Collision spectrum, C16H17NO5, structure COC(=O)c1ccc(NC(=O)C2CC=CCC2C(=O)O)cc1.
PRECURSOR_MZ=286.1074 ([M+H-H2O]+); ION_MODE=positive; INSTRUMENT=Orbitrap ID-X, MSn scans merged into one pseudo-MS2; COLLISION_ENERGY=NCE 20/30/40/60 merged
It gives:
tall (>30%): 286.108 [C16H16NO4+], 81.069 [C6H9+], 178.050 [C9H8NO3+], 122.060 [C7H8NO+], 90.034 [C6H4N+], 146.024 [C8H4NO2+], 150.055 [C8H8NO2+], 79.054 [C6H7+].
